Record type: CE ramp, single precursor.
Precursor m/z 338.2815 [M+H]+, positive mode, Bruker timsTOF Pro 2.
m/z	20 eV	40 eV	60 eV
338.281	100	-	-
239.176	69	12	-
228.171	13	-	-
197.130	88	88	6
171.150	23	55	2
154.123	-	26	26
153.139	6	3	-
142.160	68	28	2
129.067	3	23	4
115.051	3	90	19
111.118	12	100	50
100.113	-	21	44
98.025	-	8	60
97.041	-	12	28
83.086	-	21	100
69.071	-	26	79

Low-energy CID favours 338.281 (C19H36N3O2+), whereas high-energy CID favours 83.086 (C6H11+).
Q: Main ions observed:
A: 239.176 C13H23N2O2+; 228.171 C11H22N3O2+; 197.130 C10H17N2O2+; 171.150 C9H19N2O+; 154.123 C9H16NO+; 142.160 C9H20N+; 129.067 C5H9N2O2+; 115.051 C4H7N2O2+
Q: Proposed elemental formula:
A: C19H35N3O2
Q: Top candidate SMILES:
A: CN(C(=O)NCCC(=O)NC1CCCCC1)C1CCCCCCC1
